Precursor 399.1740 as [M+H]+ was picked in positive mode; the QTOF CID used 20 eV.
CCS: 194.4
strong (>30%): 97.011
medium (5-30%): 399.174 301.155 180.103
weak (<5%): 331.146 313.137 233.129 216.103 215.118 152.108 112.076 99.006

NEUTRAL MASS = 398.1664
PRECURSOR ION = C22H27N2O3S+
FRAGMENTS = 301.155 C17H21N2O3+; 233.129 C13H17N2O2+; 180.103 C10H14NO2+; 112.076 C6H10NO+; 97.011 C5H5S+
FORMULA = C22H26N2O3S
RDBE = 11
GROUPS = amide; methoxy; benzene ring; piperidine; thiophene
SMILES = COc1ccc(N(Cc2cccs2)C(=O)C2CCN(C(=O)C3CC3)CC2)cc1
NAME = 1-cyclopropanecarbonyl-N-(4-methoxyphenyl)-N-[(thiophen-2-yl)methyl]piperidine-4-carboxamide
